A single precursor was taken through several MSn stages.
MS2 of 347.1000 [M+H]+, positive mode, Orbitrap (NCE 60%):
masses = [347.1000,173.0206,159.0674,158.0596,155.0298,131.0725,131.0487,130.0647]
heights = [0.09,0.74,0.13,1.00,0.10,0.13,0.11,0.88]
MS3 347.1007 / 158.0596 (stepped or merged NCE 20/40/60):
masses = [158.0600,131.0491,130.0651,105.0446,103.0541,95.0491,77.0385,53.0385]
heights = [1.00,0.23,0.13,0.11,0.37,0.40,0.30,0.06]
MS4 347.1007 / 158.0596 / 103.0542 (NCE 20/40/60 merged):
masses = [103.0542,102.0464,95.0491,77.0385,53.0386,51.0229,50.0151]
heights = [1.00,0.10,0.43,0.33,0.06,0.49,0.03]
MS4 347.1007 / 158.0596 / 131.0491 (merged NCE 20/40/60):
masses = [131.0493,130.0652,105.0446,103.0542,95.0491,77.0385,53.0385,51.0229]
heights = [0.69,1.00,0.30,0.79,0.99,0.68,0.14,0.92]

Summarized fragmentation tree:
C18H14F3N2O2+, minus C8H6F3NO gives C10H8NO+, minus C2HNO gives C8H7+
C18H14F3N2O2+, minus C8H6F3NO gives C10H8NO+, minus CHN gives C9H7O+
Give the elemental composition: C18H13F3N2O2. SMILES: O=C(NCc1ccc(-c2ccco2)nc1)c1cccc(C(F)(F)F)c1.
